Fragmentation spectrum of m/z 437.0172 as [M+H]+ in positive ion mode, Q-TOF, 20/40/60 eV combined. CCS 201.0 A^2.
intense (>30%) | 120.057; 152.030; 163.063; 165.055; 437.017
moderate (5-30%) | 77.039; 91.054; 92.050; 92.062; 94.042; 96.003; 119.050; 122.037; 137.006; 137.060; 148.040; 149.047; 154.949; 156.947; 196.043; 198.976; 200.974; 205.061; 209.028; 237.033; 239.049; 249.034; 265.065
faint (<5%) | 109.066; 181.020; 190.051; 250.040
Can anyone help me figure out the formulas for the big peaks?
265.065 C12H13N2O3S+; 205.061 C10H9N2O3+; 152.030 C8H8OS+; 137.060 C8H9O2+; 120.057 C8H8O+; 119.050 C8H7O+; 92.062 C7H8+; 91.054 C7H7+
Any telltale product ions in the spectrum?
77.039 = phenyl
Predicted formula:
C18H17BrN2O4S
Functional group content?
methoxy, thioether, benzene ring, aryl bromide
Putative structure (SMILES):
n1nc(SCCOc2cccc(Br)c2)oc1-c1ccc(OC)c(OC)c1
